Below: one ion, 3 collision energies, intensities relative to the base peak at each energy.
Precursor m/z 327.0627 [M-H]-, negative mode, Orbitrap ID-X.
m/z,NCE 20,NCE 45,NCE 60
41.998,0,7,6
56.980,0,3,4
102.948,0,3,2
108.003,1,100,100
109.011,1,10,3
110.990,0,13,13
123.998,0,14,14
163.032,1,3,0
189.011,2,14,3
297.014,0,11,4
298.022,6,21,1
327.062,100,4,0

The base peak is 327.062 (C17H15N2OS2-) when the collision energy is low and 108.003 (C6H4S-) when it is high.
{"fragments": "298.022 C15H10N2OS2-; 297.014 C15H9N2OS2-; 189.011 C9H5N2OS-; 108.003 C6H4S-", "formula": "C17H16N2OS2", "smiles": "CCSc1cccc(C(=O)Nc2ccc3nc(C)sc3c2)c1"}
